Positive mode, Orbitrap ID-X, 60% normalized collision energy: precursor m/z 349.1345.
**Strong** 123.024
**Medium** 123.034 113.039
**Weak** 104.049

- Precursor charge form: [M+H]+
- For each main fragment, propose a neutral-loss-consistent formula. 123.024 C7H4FO+
- For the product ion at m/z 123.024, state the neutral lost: C14H14N2O
- Which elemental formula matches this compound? C21H17FN2O2
- Anyone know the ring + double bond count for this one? 14
- What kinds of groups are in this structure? amide, benzene ring, furan, aryl fluoride
- Annotated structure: Cc1ccc(C2CC(c3ccccc3)=NN2C(=O)c2ccc(F)cc2)o1
